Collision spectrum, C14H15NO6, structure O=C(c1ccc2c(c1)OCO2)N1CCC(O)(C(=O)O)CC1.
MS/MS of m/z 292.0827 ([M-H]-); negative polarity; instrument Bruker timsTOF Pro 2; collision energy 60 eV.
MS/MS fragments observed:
      M/Z    Height
 164.0366        15
 164.0306         2
 146.0259         4
 136.0389        11
 121.0273        27
 118.0315         9
  93.0346        42
  91.0183       100
  69.0338        43
CCS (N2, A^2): 172.5
